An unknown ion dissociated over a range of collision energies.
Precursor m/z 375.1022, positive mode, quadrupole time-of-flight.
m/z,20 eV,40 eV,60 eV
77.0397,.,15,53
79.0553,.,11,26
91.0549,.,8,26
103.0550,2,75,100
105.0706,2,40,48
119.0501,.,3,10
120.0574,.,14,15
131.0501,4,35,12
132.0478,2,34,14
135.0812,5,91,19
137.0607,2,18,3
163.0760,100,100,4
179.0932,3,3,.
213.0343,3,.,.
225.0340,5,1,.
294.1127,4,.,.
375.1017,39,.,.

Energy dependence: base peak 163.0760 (C10H11O2+) at low CE -> 103.0550 (C8H7+) at high CE.
1. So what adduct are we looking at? [M+H]+
2. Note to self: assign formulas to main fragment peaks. 163.0760 C10H11O2+; 137.0607 C8H9O2+; 135.0812 C9H11O+; 131.0501 C9H7O+; 120.0574 C8H8O+; 105.0706 C8H9+; 103.0550 C8H7+; 91.0549 C7H7+
3. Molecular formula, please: C18H18N2O5S
4. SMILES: COc1cccc2c1OCC(NS(=O)(=O)Cc1noc3ccccc13)C2
5. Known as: 1-(1,2-benzoxazol-3-yl)-N-(8-methoxy-3,4-dihydro-2H-1-benzopyran-3-yl)methanesulfonamide
